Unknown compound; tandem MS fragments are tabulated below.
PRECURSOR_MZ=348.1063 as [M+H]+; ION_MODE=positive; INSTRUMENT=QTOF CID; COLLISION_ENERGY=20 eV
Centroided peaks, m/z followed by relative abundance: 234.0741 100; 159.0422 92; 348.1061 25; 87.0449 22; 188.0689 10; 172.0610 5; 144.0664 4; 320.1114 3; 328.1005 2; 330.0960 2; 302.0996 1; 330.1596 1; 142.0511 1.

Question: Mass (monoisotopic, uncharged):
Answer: 347.0981
Question: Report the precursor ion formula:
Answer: C15H17F3NO5+
Question: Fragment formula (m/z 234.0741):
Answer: C10H11F3NO2+
Question: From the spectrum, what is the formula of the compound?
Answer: C15H16F3NO5
Question: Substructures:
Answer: carboxylic acid, amide, benzene ring, trifluoromethyl
Question: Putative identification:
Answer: 2-[1-(1,4-dioxan-2-yl)-N-{[4-(trifluoromethyl)phenyl]methyl}formamido]acetic acid
Question: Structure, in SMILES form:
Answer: O=C(O)CN(Cc1ccc(C(F)(F)F)cc1)C(=O)C1COCCO1
